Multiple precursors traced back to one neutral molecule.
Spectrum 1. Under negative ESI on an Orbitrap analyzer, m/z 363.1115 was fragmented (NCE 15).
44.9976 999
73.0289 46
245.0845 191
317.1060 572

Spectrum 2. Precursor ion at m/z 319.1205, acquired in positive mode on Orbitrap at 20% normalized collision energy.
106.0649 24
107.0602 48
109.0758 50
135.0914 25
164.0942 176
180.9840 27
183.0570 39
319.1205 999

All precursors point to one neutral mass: 318.1133 from 363.1115 as [M+HCOO]-, 318.1132 from 319.1205 as [M+H]+.
Q: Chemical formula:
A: C17H19ClN2O2
Q: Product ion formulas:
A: from the [M+HCOO]- precursor, 317.1060 C17H18ClN2O2-; 245.0845 C14H14ClN2-; 73.0289 C3H5O2-
Q: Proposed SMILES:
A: Cc1cc(OC(C)C(=O)NCc2cccnc2)cc(C)c1Cl
